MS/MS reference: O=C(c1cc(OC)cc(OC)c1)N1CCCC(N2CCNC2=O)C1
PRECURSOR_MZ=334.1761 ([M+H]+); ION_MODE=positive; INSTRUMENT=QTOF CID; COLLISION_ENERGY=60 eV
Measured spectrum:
# ProductMz	Relative [%]	Annotation
66.047	2	C5H6+
77.039	38	C6H5+
79.018	11	C5H3O+
79.054	5	C6H7+
92.026	14
93.033	3	C6H5O+
94.042	10
107.013	26
107.049	15	C7H7O+
109.065	7	C7H9O+
122.037	100
137.060	27	C8H9O2+
165.055	8	C9H9O3+
